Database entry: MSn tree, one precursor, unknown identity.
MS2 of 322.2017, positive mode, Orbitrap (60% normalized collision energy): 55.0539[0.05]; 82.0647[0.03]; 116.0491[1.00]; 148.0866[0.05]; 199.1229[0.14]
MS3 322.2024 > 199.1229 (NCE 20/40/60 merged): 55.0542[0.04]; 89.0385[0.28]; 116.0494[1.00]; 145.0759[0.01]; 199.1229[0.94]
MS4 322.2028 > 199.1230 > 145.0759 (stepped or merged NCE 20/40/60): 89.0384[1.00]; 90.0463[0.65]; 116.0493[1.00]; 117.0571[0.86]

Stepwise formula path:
C19H24N5+ -(C6H9N3)-> C13H15N2+ -(C4H6)-> C9H9N2+
1. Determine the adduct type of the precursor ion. [M+H]+
2. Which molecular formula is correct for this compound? C19H23N5
3. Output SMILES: Cc1cnc(N(C)C2CCCN(Cc3cccc(C#N)c3)C2)nc1
